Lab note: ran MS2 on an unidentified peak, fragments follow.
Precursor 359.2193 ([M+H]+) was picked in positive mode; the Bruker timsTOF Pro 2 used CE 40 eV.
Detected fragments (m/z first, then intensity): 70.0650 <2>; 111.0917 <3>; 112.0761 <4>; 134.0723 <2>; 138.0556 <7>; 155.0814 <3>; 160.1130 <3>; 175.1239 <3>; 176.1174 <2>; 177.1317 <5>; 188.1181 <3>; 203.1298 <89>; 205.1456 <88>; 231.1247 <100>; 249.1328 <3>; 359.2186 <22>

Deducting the [M+H]+ adduct from the precursor gives 359.2193 - 1.0073 = 358.2120 Da.
Formula: C18H26N6O2, +0.8 ppm, RDBE 9 (one of 42 candidates at 10 ppm).
Peak-by-peak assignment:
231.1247 C12H15N4O+, loss of C6H12N2O
205.1456 C11H17N4+, loss of C7H10N2O2
203.1298 C11H15N4+, loss of C7H12N2O2
155.0814 C7H11N2O2+, loss of C11H16N4
138.0556 C7H8NO2+, loss of C11H19N5
112.0761 C6H10NO+, loss of C12H17N5O
Matched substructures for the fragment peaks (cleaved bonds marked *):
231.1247 *C(=O)N1CCc2nnc(N3CCCC3)cc2C1
205.1456 *N1CCc2nnc(N3CCCC3)cc2C1
203.1298 *N1CCc2nnc(N3CCCC3)cc2C1
155.0814 *C(=O)NC1CCC(C(N)=O)C1
Confirmed: NC(=O)C1CCC(NC(=O)N2CCc3nnc(N4CCCC4)cc3C2)C1 (C18H26N6O2).
